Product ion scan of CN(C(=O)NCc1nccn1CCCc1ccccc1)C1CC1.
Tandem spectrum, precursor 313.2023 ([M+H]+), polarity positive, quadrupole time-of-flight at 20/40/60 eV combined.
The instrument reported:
81.0455; 6.3
91.0549; 20.9
95.0611; 4.8
171.0928; 6.2
199.1239; 24.8
242.1306; 100.0
313.2032; 8.4
Collision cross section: 174.9
